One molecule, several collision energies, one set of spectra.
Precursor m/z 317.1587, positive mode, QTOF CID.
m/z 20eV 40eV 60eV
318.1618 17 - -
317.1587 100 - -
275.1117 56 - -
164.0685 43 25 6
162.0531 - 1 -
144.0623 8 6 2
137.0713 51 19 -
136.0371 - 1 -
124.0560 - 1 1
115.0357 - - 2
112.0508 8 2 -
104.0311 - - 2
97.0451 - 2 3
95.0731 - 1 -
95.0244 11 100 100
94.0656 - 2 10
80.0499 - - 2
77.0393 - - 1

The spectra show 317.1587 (C14H20F3N4O+) as the strongest signal at low energy, with 95.0244 (C4H3N2O+) taking its place at high energy.
adduct	[M+H]+
fragments	275.1117 C11H14F3N4O+, 164.0685 C7H9F3N+, 137.0713 C7H9N2O+, 95.0244 C4H3N2O+
formula	C14H19F3N4O
smiles	CC(C)n1nccc1C(=O)NCC12CNCC1(C(F)(F)F)C2
